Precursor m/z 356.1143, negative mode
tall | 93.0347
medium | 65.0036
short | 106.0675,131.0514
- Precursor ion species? [M-H]-
- Formula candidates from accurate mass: C15H15F4N5O (+0.8 ppm), C19H19NO6 (+0.9 ppm), C20H23NOS2 (-1.5 ppm), C17H21F2NO3S (+1.6 ppm), C17H16FN5O3 (-6.0 ppm); 75 CHNOPSFCl formulas within 10 ppm
- Formula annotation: C19H19NO6
- 2D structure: O=C(c1ccc(Oc2ccccc2)o1)N1CC2COCCC2(C(=O)O)C1
- MS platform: Bruker timsTOF Pro 2
- CE: 60 eV
- Collision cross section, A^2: 181.9
